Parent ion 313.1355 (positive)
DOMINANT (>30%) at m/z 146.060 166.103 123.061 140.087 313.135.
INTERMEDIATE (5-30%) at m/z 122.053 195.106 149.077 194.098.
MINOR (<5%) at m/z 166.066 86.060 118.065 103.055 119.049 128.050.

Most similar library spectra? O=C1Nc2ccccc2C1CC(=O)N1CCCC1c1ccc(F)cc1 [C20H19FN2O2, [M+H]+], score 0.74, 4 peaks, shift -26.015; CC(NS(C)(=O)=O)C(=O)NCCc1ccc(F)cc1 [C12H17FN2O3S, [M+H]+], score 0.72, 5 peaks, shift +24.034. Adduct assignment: [M+H]+. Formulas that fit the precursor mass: C20H21ClO (+0.4 ppm), C15H18F2N2O3 (-1.0 ppm), C18H17FN2O2 (+2.6 ppm), C15H18F6 (-9.8 ppm); 40 CHNOPSFCl formulas within 10 ppm. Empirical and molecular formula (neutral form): C18H17FN2O2. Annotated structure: c1cc(C#N)ccc1OC(C)C(=O)NCCc1cccc(F)c1. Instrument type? Bruker timsTOF Pro 2. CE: 20 eV. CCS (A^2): 178.7.
